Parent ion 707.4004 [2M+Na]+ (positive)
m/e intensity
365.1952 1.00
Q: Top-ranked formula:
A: C19H26N4O2
Q: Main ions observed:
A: 365.1952 C19H26N4NaO2+
Q: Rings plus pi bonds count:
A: 9
Q: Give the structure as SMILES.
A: CCN(C(=O)c1c(C)ccn1C)C1CN(C(=O)c2c(C)ccn2C)C1
Q: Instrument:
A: Bruker timsTOF Pro 2
Q: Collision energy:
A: 40 eV
Q: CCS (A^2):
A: 259.3
